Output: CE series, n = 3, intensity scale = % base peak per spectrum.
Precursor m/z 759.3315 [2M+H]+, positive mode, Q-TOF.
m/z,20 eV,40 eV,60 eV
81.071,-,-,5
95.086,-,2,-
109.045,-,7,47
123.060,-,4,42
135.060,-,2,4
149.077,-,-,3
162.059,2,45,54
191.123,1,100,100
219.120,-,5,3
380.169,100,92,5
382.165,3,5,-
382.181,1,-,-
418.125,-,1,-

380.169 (C20H27FNO3S+) is most intense at low collision energy but is overtaken by 191.123 (C13H16F+) at high collision energy.
Which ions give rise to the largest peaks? 380.169 C20H27FNO3S+, 191.123 C13H16F+, 162.059 C6H12NO2S+, 123.060 C8H8F+, 109.045 C7H6F+. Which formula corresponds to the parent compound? C20H26FNO3S. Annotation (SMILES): O=C(N1CC2CCS(=O)(=O)C2C1)C1(Cc2cccc(F)c2)CCCCC1.
